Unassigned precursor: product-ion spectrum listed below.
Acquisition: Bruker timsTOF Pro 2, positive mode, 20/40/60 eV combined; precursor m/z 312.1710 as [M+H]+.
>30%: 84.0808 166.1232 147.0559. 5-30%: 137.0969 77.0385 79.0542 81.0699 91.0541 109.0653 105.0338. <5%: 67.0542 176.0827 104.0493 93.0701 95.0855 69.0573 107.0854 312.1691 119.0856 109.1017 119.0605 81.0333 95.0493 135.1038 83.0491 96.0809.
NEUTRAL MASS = 311.1634
PRECURSOR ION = C18H22N3O2+
FRAGMENTS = 166.1232 C10H16NO+, 147.0559 C8H7N2O+, 137.0969 C9H13O+, 91.0541 C7H7+, 84.0808 C5H10N+, 81.0699 C6H9+, 79.0542 C6H7+, 77.0385 C6H5+
DIAGNOSTIC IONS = 77.0385 = phenyl
FORMULA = C18H21N3O2
RDBE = 10
GROUPS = secondary amine, benzene ring
SMILES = c1cccc(-c2nnc(CNC3C4CCOC4C34CCC4)o2)c1
